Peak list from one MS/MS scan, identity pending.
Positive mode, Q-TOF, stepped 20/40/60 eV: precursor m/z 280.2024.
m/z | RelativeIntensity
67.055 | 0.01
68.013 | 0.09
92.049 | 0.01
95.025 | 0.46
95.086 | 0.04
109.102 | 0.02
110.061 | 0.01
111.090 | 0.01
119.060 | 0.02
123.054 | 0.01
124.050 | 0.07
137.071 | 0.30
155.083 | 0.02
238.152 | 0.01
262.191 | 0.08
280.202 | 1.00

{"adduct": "[M+H]+", "formula": "C15H25N3O2", "groups": "amide; alcohol; pyrazole", "smiles": "CC1(C)CCCC1(O)CNC(=O)c1cnn(CCC)c1"}
